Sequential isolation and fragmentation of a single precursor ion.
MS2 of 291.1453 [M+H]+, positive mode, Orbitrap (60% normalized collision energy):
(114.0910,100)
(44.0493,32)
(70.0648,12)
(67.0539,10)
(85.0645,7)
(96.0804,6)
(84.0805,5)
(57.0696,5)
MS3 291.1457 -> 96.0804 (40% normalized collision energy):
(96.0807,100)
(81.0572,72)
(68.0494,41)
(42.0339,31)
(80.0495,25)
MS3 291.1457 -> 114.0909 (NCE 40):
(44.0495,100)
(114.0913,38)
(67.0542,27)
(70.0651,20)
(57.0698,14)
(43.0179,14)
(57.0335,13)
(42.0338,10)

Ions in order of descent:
C14H19N4O3+ -(C8H9N3O3)-> C6H10N+
C14H19N4O3+ -(C8H7N3O2)-> C6H12NO+
1. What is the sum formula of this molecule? C14H18N4O3
2. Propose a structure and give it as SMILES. O=C(CN1CCCC1CO)Nc1ccc2[nH]c(=O)[nH]c2c1
